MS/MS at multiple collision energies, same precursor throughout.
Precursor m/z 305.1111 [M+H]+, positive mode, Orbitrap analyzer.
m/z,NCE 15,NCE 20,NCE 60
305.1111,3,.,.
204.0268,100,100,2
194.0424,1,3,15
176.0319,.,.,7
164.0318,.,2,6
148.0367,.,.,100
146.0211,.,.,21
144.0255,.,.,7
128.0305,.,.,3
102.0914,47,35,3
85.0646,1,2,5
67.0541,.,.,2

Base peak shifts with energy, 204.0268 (C8H5F3NO2+) first, then 148.0367 (C6H5F3N+) at the top of the ramp.
Question: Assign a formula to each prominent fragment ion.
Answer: 204.0268 C8H5F3NO2+, 148.0367 C6H5F3N+, 146.0211 C6H3F3N+, 102.0914 C5H12NO+
Question: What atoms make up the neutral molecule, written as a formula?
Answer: C13H15F3N2O3
Question: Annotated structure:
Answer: O=C(Cn1cccc(C(F)(F)F)c1=O)NCC1CCCO1
